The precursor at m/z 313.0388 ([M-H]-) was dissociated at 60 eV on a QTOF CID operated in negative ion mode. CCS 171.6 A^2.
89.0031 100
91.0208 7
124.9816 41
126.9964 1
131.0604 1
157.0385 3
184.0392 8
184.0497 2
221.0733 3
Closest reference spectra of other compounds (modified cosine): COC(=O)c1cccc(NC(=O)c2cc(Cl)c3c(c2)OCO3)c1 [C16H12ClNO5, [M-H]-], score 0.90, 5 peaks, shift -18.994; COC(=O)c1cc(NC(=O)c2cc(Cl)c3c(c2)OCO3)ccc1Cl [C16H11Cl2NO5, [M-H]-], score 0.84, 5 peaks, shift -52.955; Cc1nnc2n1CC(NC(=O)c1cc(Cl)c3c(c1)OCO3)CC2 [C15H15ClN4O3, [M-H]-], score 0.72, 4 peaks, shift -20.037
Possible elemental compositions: C16H11ClN2O3 (+0.8 ppm), C17H6F4N2 (-2.0 ppm), C16H14Cl2F2 (+6.4 ppm), C16H11ClF4 (-7.8 ppm); 82 CHNOPSFCl formulas within 10 ppm
Proposed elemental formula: C16H11ClN2O3
Assigned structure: Cc1cccc(NC(=O)c2cc(Cl)c3c(c2)OCO3)c1C#N
